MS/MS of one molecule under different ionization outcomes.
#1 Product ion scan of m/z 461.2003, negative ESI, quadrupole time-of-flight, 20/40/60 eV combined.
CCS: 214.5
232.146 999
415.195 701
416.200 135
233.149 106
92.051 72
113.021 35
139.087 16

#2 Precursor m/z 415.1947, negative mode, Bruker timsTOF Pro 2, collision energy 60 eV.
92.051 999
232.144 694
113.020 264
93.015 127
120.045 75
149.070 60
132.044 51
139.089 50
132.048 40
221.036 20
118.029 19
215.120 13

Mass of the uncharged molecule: 416.2021 from 461.2003 as [M+HCOO]-; 416.2020 from 415.1947 as [M-H]-.
Molecular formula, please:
C22H26F2N4O2
Assign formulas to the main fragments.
from the [M-H]- precursor, 232.144 C13H18N3O-; 120.045 C7H6NO-; 113.020 C6H3F2-; 93.015 C6H2F-; 92.051 C6H6N-
Compound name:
2-[4-({[1-(3,4-difluorophenyl)ethyl]carbamoyl}amino)piperidin-1-yl]-N-phenylacetamide
Propose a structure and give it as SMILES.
CC(NC(=O)NC1CCN(CC(=O)Nc2ccccc2)CC1)c1ccc(F)c(F)c1
